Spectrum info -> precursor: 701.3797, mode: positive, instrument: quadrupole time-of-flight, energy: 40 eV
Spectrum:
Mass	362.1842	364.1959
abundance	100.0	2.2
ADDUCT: [2M+Na]+
NEUTRAL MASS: 339.1947
FORMULA: C20H25N3O2
FRAGMENTS: 362.1842 C20H25N3NaO2+
